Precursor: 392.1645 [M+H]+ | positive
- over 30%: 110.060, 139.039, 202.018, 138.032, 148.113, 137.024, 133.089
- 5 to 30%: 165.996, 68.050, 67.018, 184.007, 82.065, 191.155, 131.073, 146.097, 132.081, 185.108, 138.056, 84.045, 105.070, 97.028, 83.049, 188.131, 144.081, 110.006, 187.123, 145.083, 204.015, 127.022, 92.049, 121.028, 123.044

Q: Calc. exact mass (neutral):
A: 391.1566
Q: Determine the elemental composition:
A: C19H25N3O4S
Q: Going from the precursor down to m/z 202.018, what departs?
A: C12H18N2
Q: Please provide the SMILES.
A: Cc1cccc(N2CCN(C(=O)c3c(C)oc(C)c3S(N)(=O)=O)CC2)c1C
Q: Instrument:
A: Bruker timsTOF Pro 2
Q: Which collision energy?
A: 60 eV
Q: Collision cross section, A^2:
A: 187.8
